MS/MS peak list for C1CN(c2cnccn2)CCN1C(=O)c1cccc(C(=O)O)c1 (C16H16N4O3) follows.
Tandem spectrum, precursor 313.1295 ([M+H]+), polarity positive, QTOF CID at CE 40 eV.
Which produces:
105.034	2
121.029	27
133.029	14
149.024	100
218.082	3
CCS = 165.8
